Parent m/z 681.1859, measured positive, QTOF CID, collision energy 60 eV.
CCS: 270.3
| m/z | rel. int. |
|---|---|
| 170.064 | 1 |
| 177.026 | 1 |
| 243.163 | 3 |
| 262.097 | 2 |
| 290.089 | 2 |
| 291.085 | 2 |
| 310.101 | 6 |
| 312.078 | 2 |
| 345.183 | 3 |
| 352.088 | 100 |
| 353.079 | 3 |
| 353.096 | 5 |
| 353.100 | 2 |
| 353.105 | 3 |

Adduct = [2M+Na]+
Formula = C17H13F2N3O2
Precursor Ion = C34H26F4N6NaO4+
Rdbe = 12
Smiles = N(C(=O)c1ccc2nc(C)ccc2c1)c1ncccc1OC(F)F
